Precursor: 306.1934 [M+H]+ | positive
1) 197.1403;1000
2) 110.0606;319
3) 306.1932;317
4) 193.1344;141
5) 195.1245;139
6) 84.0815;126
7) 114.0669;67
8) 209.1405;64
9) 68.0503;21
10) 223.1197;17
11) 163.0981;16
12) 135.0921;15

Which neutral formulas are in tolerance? C14H28ClN3O2 (-2.9 ppm), C15H23N5O2 (+3.1 ppm), C15H31NOS2 (+4.6 ppm), C12H24F5N3 (-9.6 ppm); 11 CHNOPSFCl formulas within 10 ppm. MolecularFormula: C15H23N5O2. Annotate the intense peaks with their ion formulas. 197.1403 C9H17N4O+, 193.1344 C11H17N2O+, 110.0606 C6H8NO+. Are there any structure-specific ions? 84.0815 = tetrahydropyridinium (piperidine type). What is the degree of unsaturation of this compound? 7. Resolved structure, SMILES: COCc1n[nH]c(C2CCCCN2Cc2c(C)noc2C)n1. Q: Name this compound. 1-[(3,5-dimethyl-1,2-oxazol-4-yl)methyl]-2-[3-(methoxymethyl)-1H-1,2,4-triazol-5-yl]piperidine. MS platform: Bruker timsTOF Pro 2. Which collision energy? 20 eV. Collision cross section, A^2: 173.4.
